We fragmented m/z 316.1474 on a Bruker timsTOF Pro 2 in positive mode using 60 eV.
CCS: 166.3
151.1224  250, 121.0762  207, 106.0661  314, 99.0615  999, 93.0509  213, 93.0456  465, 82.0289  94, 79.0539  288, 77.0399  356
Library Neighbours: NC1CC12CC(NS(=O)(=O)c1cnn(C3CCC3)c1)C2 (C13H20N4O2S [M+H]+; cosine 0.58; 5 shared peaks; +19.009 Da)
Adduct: [M+H]+
Neutral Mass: 315.1394
Formula: C14H19F2N3O3
Rdbe: 6
Name: 5-({[1-(3,3-difluorocyclohexanecarbonyl)azetidin-3-yl]oxy}methyl)-3-methyl-1,2,4-oxadiazole
Smiles: Cc1noc(COC2CN(C(=O)C3CCCC(F)(F)C3)C2)n1
